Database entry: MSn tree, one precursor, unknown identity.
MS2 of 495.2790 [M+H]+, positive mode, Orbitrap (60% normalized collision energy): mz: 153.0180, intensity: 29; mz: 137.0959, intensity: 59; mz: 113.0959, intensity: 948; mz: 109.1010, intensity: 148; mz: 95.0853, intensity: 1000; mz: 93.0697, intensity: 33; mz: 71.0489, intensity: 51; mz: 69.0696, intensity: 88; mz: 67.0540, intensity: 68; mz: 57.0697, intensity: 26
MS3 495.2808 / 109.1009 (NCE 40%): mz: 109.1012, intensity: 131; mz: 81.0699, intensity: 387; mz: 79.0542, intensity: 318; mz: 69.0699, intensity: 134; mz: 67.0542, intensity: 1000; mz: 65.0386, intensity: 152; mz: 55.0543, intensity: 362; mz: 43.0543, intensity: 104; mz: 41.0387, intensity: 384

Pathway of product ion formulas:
C23H43O11+, minus C15H30O11 gives C8H13+
{"formula": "C23H42O11", "class": "Carbohydrates and carbohydrate conjugates", "smiles": "CCC(C)C(CC(O)CC(=O)O)OC(=O)CC(O)CC(OC1OC(CO)C(O)C1O)C(C)CC"}
